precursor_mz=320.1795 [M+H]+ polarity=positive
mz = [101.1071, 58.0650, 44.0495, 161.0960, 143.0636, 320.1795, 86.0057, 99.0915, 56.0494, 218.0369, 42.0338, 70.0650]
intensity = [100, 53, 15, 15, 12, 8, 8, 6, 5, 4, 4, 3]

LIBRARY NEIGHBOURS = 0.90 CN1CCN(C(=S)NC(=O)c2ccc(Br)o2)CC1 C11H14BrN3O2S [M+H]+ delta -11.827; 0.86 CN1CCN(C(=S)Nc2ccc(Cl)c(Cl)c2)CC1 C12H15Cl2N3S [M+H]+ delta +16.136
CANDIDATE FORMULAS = C17H25N3OS (+1.2 ppm), C12H20F3N7 (-3.1 ppm), C22H22FN (-4.4 ppm), C16H30ClNOS (-4.5 ppm); 11 CHNOPSFCl formulas within 5 ppm
FORMULA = C17H25N3OS
RDBE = 7
GROUPS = amide, tertiary amine, benzene ring, piperazine
SMILES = CN1CCN(C(=S)NC(=O)c2ccc(C(C)(C)C)cc2)CC1
INSTRUMENT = Orbitrap ID-X, MSn scans merged into one pseudo-MS2
COLLISION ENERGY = NCE 20/30/40/60 merged
